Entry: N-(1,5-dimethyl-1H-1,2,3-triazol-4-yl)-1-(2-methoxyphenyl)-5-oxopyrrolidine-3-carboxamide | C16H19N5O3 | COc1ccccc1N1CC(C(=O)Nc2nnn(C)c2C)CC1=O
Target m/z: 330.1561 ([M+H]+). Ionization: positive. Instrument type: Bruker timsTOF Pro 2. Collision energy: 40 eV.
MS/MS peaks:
strong (>30%): 136.076 [C8H10NO+] 121.053 [C5H5N4+]
medium (5-30%): 120.045 [C7H6NO+] 113.071 167.093 [C7H11N4O+] 195.088 [C8H11N4O2+]
weak (<5%): 125.072 113.083 [C4H9N4+]
